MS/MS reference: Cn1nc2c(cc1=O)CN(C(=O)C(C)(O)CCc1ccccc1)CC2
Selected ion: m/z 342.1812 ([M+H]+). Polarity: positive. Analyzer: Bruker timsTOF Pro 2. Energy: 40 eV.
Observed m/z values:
#mass	rel_int	assignment
91.055	23	C7H7+
131.087	3	C10H11+
138.079	3	C7H10N2O+
149.072	6	C8H9N2O+
163.074	10	C10H11O2+
164.082	100	C8H10N3O+
166.098	10	C8H12N3O+
194.093	14	C9H12N3O2+
CCS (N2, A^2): 175.4
